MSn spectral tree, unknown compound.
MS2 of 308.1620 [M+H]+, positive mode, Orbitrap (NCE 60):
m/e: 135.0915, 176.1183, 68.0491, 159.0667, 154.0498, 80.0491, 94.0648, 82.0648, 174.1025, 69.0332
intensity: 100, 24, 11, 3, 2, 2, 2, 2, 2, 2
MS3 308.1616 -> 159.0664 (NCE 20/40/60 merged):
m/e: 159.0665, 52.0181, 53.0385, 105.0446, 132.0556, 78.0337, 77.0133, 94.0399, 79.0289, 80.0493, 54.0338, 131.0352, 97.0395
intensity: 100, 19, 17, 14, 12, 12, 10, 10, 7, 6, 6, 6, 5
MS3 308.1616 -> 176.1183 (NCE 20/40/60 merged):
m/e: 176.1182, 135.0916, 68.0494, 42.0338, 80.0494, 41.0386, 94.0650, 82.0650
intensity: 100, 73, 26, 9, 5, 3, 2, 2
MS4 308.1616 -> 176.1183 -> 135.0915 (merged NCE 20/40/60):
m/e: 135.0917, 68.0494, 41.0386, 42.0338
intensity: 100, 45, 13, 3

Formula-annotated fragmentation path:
C16H18N7+ -(C8H11N3)-> C8H7N4+
C16H18N7+ -(C6H4N4)-> C10H14N3+ -(C2H3N)-> C8H11N2+
Empirical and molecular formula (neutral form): C16H17N7. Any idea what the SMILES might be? c1(N2CC(N(C)c3ccnc(C4CC4)n3)C2)nccnc1C#N.
